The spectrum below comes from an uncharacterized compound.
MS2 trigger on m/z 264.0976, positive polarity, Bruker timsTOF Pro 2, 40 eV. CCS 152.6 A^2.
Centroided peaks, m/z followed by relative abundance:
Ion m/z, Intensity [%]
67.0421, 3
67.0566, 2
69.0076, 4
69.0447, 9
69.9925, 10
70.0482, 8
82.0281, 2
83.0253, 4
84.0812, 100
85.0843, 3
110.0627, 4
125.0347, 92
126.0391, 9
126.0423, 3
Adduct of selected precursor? [M+H-CH3OH]+. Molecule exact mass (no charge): 295.1168. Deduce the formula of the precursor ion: C12H14N3O4+. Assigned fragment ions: 126.0423 C5H6N2O2+; 125.0347 C5H5N2O2+; 84.0812 C5H10N+; 83.0253 C3H3N2O+; 69.9925 C2NO2+; 69.0447 C3H5N2+; 69.0076 C2HN2O+. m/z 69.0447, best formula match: C3H5N2+. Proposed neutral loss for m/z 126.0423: C7H8NO2. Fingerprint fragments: 84.0812 = tetrahydropyridinium (piperidine type). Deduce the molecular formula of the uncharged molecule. C13H17N3O5. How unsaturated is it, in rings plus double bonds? 7. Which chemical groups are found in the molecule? ester, amide, methoxy, piperidine. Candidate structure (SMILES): COC(=O)C1CCCCN1C(=O)C(=O)Nc1cc(C)on1.
